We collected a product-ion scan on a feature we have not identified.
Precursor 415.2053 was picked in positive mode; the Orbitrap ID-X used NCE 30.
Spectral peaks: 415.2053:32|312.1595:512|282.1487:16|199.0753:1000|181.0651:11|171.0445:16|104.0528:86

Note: [M+H]+ assumed; M = 415.2053 - 1.0073 = 414.1980 Da.
Note: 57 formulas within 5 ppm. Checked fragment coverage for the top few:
C23H30N2O3S +0.7 ppm, 100%
C16H30N8OS2 -0.9 ppm, 99%
C18H33F3N2OS2 -1.5 ppm, 68%
C18H31ClN6OS +2.8 ppm, 99%
C17H31N6O2PS +3.2 ppm, 99%
C23H30N2O3S (+0.7 ppm, RDBE 10) gives the best fit to the product ions.
Main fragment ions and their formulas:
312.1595 C19H22NO3+, loss of C4H9NS
199.0753 C13H11O2+, loss of C10H20N2OS
104.0528 C4H10NS+, loss of C19H21NO3
Putative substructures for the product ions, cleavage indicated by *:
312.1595 *C1(CNC(=O)c2c(OCC)ccc3ccccc23)CCOCC1
199.0753 *C(=O)c1c(OCC)ccc2ccccc12
104.0528 *N1CCSCC1
Assigned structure CCOc1ccc2ccccc2c1C(=O)NCC1(N2CCSCC2)CCOCC1; molecular formula C23H30N2O3S.
